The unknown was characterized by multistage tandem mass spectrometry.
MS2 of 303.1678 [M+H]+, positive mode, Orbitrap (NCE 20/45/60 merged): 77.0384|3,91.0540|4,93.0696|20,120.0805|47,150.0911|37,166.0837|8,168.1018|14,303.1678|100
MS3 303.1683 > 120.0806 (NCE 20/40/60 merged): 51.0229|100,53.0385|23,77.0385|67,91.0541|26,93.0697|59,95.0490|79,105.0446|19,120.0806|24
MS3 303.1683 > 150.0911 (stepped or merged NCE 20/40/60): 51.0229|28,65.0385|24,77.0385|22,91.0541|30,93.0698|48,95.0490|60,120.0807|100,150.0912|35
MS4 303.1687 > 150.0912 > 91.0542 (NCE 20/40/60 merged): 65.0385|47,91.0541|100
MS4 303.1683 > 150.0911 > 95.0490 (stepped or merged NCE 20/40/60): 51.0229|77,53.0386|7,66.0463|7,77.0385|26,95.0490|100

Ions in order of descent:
C15H22F3N2O+ -(C7H12F3NO)-> C8H10N+
C15H22F3N2O+ -(C6H10F3N)-> C9H12NO+ -(C2H5NO)-> C7H7+
C15H22F3N2O+ -(C6H10F3N)-> C9H12NO+ -(C3H5N)-> C6H7O+
formula: C15H21F3N2O
smiles: COc1c(C)cnc(CN2CCC(C(F)(F)F)CC2)c1C
